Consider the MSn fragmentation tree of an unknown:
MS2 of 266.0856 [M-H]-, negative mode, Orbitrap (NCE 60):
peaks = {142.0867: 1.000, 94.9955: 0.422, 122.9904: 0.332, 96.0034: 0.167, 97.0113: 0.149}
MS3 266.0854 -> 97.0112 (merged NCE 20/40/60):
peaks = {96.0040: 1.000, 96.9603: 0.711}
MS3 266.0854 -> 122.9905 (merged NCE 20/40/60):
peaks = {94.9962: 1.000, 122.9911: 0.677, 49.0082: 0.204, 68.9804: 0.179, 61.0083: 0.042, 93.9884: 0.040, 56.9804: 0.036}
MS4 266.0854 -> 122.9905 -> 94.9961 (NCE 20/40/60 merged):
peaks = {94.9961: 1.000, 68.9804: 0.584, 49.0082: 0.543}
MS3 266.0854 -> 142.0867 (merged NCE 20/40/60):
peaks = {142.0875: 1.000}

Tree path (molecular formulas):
C13H16NO3S- -(C8H11NO3)-> C5H5S-
C13H16NO3S- -(C7H13NO2)-> C6H3OS- -(CO)-> C5H3S-
C13H16NO3S- -(C6H4OS)-> C7H12NO2-
FORMULA: C13H17NO3S
SMILES: O=C(O)CC1CCN(C(=O)Cc2cccs2)CC1
